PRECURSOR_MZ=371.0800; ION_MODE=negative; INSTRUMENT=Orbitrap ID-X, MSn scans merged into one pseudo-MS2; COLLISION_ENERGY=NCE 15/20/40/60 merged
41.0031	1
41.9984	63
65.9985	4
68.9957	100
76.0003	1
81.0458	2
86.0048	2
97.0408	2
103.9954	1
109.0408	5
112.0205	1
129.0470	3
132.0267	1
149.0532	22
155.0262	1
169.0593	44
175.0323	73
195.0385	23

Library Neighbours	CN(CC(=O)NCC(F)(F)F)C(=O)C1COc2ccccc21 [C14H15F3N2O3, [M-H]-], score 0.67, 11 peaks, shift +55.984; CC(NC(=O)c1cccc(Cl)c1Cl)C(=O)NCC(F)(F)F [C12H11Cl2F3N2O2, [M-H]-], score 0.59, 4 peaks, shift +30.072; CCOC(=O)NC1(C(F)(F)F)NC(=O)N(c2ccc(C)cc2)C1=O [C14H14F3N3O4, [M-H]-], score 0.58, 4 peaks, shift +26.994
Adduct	[M-H]-
Candidate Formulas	C15H15F3N4O2S (+1.3 ppm), C16H17FO9 (+4.3 ppm), C11H22FN4O3PS2 (+4.8 ppm), C9H17F5N4O4S (-4.8 ppm), C8H20Cl2F2N6O4 (-4.9 ppm); 76 CHNOPSFCl formulas within 5 ppm
Formula	C15H15F3N4O2S
Fragments	195.0385 C6H6F3N2O2-; 175.0323 C6H5F2N2O2-; 169.0593 C5H8F3N2O-; 149.0532 C5H7F2N2O-; 109.0408 C5H5N2O-; 68.9957 CF3-; 65.9985 C3NO-; 41.9984 CNO-
Diagnostic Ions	41.9984 = cyanate
Smiles	N(CC(F)(F)F)C(=O)C(C)NC(=O)Nc1csnc1-c1ccccc1
